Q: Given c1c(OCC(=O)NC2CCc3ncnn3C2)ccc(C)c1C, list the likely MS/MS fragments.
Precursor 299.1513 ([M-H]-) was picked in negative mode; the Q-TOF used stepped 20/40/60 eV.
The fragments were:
over 30%: m/z 121.066, 241.146, 299.152
5 to 30%: m/z 120.081, 119.049
up to 5%: m/z 178.087
CCS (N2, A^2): 175.6
